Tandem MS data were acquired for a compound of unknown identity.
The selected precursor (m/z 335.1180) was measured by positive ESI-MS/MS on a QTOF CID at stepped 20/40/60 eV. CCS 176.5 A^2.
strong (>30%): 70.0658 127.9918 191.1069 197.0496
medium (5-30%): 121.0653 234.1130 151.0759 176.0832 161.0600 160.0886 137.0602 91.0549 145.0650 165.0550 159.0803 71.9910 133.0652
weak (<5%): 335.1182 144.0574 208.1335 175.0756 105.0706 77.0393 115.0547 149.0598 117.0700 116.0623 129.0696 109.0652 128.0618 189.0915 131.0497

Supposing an [M+H]+ ion, M works out to 335.1180 - 1.0073 = 334.1107 Da.
There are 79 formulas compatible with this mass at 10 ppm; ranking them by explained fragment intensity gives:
C12H19FN4O4S -1.1 ppm, 100%
C15H18N4O3S +2.3 ppm, 100%
C13H23N2O4PS -2.7 ppm, 100%
C10H19ClN8OS +4.8 ppm, 100%
Candidate C15H18N4O3S preferred (+2.3 ppm, RDBE 9); candidates such as C12H19FN4O4S achieve the same coverage only with more heteroatom kinds.
Interpretation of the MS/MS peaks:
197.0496 C7H9N4OS+, loss of C8H10O2
191.1069 C12H15O2+, loss of C3H4N4OS
127.9918 C3H2N3OS+, loss of C12H17NO2
121.0653 C8H9O+, loss of C7H10N4O2S
70.0658 C4H8N+, loss of C11H11N3O3S; pyrrolinium (proline/pyrrolidine immonium)
Interpreted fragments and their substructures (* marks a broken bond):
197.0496 *C1CCCN1C(=O)Nc1cnns1
191.1069 *CCCC(*)c1ccc(OC)cc1OC
127.9918 *C(=O)Nc1cnns1
70.0658 *C1CCCN1*
Note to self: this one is COc1ccc(C2CCCN2C(=O)Nc2cnns2)c(OC)c1, C15H18N4O3S.
